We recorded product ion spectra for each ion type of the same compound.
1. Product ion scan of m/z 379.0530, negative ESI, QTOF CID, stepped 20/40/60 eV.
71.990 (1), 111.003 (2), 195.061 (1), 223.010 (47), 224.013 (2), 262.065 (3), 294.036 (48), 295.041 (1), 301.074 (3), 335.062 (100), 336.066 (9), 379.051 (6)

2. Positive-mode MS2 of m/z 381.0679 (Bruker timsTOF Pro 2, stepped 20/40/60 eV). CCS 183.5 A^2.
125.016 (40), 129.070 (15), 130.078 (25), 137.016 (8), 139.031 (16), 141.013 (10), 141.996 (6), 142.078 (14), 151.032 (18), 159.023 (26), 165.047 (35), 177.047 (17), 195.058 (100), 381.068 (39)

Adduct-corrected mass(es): 380.0603 from 379.0530 as [M-H]-; 380.0606 from 381.0679 as [M+H]+.
Which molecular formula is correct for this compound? C17H17ClN2O4S. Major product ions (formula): from the [M+H]+ precursor, 195.058 C11H12ClO+, 165.047 C10H10Cl+, 151.032 C9H8Cl+, 130.078 C10H10+, 125.016 C7H6Cl+. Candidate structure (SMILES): c1(C2(C(=O)NCc3nc(C(=O)O)cs3)CCOCC2)cccc(Cl)c1.
